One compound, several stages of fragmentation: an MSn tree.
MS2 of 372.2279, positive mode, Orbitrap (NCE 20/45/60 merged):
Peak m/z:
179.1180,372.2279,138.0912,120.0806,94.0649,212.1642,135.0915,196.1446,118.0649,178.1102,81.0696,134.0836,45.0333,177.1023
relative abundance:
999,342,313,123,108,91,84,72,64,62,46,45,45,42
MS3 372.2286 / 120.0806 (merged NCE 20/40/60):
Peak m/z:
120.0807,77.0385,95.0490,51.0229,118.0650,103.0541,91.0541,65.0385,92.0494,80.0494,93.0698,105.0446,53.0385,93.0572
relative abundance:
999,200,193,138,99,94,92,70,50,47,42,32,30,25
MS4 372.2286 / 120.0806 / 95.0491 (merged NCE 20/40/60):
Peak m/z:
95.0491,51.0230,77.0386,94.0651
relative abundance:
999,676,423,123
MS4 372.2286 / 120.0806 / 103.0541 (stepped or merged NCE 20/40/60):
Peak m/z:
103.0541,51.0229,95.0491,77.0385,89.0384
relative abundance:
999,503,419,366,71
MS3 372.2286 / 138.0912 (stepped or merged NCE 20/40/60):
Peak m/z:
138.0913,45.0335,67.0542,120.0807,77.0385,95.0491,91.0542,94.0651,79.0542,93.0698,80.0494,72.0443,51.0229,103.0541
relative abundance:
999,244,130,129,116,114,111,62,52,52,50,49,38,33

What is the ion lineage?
C21H30N3O3+, minus C13H20N2O3 gives C8H10N+, minus H3N gives C8H7+
C21H30N3O3+, minus C13H18N2O2 gives C8H12NO+
Adduct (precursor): [M+H]+
Neutral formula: C21H29N3O3
Report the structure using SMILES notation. Cc1nc2c(n1CCO)CCC(NC(=O)Cc1cccc(OC(C)C)c1)C2
